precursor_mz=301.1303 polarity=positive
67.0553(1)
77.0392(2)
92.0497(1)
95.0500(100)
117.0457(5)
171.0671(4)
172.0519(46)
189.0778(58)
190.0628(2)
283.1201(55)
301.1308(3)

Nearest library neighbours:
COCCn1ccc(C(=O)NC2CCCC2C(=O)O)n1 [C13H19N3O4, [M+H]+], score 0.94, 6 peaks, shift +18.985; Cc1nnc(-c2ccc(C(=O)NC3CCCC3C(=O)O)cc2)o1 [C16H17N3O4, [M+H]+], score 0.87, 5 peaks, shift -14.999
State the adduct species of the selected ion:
[M+H]+
Which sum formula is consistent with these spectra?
C15H16N4O3
Major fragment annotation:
283.1201 C15H15N4O2+, 189.0778 C9H9N4O+, 172.0519 C9H6N3O+, 171.0671 C9H7N4+, 95.0500 C6H7O+
Suggested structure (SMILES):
n1(-c2ccccc2)cnc(C(=O)NC2CCCC2C(=O)O)n1
Which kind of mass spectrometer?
Bruker timsTOF Pro 2
Collision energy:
20/40/60 eV combined
Collision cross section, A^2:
169.9
